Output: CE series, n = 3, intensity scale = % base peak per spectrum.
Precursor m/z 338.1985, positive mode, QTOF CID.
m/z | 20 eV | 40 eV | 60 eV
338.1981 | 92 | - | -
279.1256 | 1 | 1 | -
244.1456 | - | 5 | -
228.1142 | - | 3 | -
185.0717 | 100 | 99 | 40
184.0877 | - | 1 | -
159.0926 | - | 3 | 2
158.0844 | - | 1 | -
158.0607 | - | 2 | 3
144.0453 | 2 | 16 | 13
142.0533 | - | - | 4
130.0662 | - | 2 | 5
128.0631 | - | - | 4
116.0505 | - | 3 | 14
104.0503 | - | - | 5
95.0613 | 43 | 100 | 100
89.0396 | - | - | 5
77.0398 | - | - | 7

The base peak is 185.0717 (C11H9N2O+) when the collision energy is low and 95.0613 (C5H7N2+) when it is high.
1. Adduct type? [M+H]+
2. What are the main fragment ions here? 185.0717 C11H9N2O+; 95.0613 C5H7N2+
3. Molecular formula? C19H23N5O
4. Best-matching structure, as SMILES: Cc1nn(-c2ccccc2)cc1C(=O)N(Cc1cnn(C)c1)C(C)C
